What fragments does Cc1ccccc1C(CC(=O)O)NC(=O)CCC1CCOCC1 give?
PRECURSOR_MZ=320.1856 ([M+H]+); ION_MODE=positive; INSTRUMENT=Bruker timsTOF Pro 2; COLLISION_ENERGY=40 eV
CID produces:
MAJOR (above 30% of base peak) at m/z 93.0701 [C7H9+]	121.0653 [C8H9O+].
MODERATE (5-30%) at m/z 67.0540 [C5H7+]	77.0387 [C6H5+]	91.0542 [C7H7+]	95.0859 [C7H11+]	97.0654 [C6H9O+]	117.0696 [C9H9+]	120.0812 [C8H10N+]	123.0806 [C8H11O+]	145.0649 [C10H9O+].
MINOR (below 5%) at m/z 79.0543 [C6H7+].
Collision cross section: 177.2
